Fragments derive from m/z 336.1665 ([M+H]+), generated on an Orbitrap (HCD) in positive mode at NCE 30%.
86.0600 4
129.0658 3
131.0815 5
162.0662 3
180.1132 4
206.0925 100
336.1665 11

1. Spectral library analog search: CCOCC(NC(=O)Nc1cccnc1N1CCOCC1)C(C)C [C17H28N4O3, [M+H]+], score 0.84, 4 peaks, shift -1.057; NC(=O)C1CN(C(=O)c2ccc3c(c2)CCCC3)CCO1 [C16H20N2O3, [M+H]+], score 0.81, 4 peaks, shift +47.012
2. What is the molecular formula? C15H21N5O4
3. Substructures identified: amide; urea; pyridine; morpholine
4. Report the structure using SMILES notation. NC(=O)C1CN(C(=O)Nc2ccc(N3CCOCC3)nc2)CCO1
